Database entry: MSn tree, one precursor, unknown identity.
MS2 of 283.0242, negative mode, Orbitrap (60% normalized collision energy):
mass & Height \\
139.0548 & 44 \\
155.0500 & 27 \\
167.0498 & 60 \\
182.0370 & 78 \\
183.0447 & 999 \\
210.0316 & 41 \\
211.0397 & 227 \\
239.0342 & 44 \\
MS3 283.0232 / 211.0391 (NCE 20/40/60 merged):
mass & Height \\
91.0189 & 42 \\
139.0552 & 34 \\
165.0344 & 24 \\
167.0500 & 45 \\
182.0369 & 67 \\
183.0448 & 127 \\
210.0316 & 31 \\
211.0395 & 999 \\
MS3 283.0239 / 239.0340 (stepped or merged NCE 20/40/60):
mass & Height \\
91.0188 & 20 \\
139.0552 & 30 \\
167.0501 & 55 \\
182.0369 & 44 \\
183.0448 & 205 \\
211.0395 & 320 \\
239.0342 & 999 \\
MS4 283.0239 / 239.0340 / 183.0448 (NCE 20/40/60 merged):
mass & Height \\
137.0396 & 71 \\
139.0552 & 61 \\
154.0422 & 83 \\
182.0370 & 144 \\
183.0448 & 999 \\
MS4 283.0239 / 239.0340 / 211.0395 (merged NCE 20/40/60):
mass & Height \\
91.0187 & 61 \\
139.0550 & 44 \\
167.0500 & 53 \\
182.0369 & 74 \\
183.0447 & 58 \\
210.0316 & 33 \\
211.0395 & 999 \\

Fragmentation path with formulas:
C15H7O6-, minus C2O3 gives C13H7O3-
C15H7O6-, minus CO2 gives C14H7O4-, minus C2O2 gives C12H7O2-
C15H7O6-, minus CO2 gives C14H7O4-, minus CO gives C13H7O3-
{"adduct": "[M-H]-", "formula": "C15H8O6", "class": "Benzenoids > Anthracenes > Anthracenecarboxylic acids and derivatives", "np_class": "Polyketides / Polycyclic aromatic polyketides", "name": "Rhein", "smiles": "O=C(O)c1cc(O)c2c(c1)C(=O)c1cccc(O)c1C2=O"}
